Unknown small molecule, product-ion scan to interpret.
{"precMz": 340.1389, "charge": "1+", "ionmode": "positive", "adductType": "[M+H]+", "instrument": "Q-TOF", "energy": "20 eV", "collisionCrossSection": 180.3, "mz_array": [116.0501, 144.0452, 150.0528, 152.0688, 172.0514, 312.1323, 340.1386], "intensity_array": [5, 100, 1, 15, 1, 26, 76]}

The [M+H]+ assignment implies a neutral mass of 340.1389 - 1.0073 = 339.1316 Da.
Mass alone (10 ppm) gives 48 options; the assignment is C15H16F3N5O, error +2.7 ppm, RDBE 9.
Assigned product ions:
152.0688 C6H9F3N+, loss of C9H8N4O
144.0452 C9H6NO+, loss of C6H11F3N4
Observed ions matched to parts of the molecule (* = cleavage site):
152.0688 *C1CCN(CC(F)(F)F)C1
Compound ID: 3-(1H-1,2,3-triazol-1-yl)-N-[1-(2,2,2-trifluoroethyl)pyrrolidin-3-yl]benzamide; molecular formula C15H16F3N5O; SMILES O=C(NC1CCN(CC(F)(F)F)C1)c1cccc(-n2ccnn2)c1
